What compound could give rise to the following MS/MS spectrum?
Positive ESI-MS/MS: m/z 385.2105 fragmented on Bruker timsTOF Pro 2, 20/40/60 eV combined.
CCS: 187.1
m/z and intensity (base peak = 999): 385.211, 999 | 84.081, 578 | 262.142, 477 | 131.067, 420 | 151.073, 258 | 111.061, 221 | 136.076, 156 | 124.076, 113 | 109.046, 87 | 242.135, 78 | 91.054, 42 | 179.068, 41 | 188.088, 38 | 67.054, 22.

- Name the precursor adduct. [M+H]+
- Determine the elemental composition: C20H27F3N2O2
- What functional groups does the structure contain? amide, methoxy, aniline nitrogen, benzene ring, piperidine, trifluoromethyl
- Output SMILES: FC(F)(F)C1CCCCC1C(=O)N1CCC(Nc2cccc(OC)c2)CC1
